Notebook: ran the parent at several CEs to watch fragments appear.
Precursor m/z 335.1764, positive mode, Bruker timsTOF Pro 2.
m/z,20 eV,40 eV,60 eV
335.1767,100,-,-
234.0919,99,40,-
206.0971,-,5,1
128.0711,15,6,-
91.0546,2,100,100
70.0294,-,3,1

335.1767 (C21H23N2O2+) dominates at low energy and 91.0546 (C7H7+) at high energy.
Question: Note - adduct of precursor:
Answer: [M+H]+
Question: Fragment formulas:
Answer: 234.0919 C16H12NO+; 128.0711 C6H10NO2+; 91.0546 C7H7+
Question: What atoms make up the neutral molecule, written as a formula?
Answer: C21H22N2O2
Question: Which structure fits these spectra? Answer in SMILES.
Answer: CC1CN(C(=O)c2cn(Cc3ccccc3)c3ccccc23)CCO1
